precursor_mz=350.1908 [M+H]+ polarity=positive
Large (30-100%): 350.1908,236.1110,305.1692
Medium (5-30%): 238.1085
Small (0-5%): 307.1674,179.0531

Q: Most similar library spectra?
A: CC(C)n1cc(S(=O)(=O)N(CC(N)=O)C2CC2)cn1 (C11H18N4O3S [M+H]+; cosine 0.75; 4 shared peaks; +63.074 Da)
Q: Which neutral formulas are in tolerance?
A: C15H26ClF2N5 (-2.7 ppm), C18H27N3O2S (+3.2 ppm), C15H23N7O3 (-7.8 ppm); 36 CHNOPSFCl formulas within 10 ppm
Q: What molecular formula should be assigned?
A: C18H27N3O2S
Q: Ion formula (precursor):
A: C18H28N3O2S+
Q: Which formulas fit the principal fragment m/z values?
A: 305.1692 C17H25N2OS+; 238.1085 C15H14N2O+; 236.1110 C13H18NOS+; 179.0531 C10H11OS+
Q: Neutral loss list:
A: CH3NO (formamide (or NH3 + CO)) to 305.1692
Q: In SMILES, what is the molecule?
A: CC(C)Sc1ccc(C(=O)NCCCN2CCCC2C(N)=O)cc1
Q: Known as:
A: 1-(3-{[4-(propan-2-ylsulfanyl)phenyl]formamido}propyl)pyrrolidine-2-carboxamide
Q: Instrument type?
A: Bruker timsTOF Pro 2
Q: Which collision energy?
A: 20 eV
Q: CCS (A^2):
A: 193.5
